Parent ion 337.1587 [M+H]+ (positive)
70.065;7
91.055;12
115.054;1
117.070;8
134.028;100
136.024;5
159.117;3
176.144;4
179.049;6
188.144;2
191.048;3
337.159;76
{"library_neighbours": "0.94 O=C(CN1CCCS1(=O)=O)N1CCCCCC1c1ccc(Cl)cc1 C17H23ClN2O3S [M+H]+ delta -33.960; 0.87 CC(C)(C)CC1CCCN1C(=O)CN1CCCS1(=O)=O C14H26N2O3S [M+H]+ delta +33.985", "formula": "C17H24N2O3S", "diagnostic_ions": "91.055 = benzyl/tropylium", "rdbe": "7", "groups": "amide, sulfonamide, benzene ring, piperidine", "smiles": "C(=O)(CN1CCCS1(=O)=O)N1CCCCC1Cc1ccccc1", "instrument": "Bruker timsTOF Pro 2", "collision_energy": "stepped 20/40/60 eV", "ccs": "173.3"}
